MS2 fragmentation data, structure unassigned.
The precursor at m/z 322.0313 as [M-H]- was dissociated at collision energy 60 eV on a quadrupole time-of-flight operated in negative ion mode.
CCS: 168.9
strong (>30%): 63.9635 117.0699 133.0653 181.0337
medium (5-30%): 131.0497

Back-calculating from [M-H]-, 322.0313 + 1.0073 yields a neutral mass of 323.0386 Da.
Mass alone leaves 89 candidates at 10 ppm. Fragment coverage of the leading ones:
C8H13F4N3O2S2 +0.1 ppm, 100%
C10H11F2N3O5S -0.5 ppm, 100%
C15H14ClNO3S +0.9 ppm, 100%
C14H14NO4PS +1.4 ppm, 100%
C13H13N3O3S2 -3.9 ppm, 100%
Explained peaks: C15H14ClNO3S ties C13H13N3O3S2. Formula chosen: C15H14ClNO3S (+0.9 ppm, RDBE 9).
The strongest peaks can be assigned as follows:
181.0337 C9H9O2S-, loss of C6H4ClNO
117.0699 C9H9-, loss of C6H4ClNO3S
63.9635 O2S-, loss of C15H13ClNO
Putative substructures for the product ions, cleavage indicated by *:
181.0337 *S(=O)(=O)c1ccc2c(c1)CCC2
117.0699 *c1ccc2c(c1)CCC2
Result: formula C15H14ClNO3S, SMILES O=S(=O)(Nc1c(O)cccc1Cl)c1ccc2c(c1)CCC2
